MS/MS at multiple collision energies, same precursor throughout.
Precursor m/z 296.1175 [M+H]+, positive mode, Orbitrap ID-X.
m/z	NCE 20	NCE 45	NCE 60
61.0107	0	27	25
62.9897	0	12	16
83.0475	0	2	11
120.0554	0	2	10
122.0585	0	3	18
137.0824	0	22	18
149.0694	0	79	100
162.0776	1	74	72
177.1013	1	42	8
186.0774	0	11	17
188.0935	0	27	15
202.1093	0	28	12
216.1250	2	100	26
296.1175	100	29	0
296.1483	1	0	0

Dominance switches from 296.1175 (C12H18N5O2S+) to 149.0694 (C6H7N5+) across the collision energy range.
FORMULA: C12H17N5O2S
SMILES: CCCc1cc(N2CC(S(C)(=O)=O)C2)n2ncnc2n1
NAME: 3-methanesulfonyl-1-{5-propyl-[1,2,4]triazolo[1,5-a]pyrimidin-7-yl}azetidine
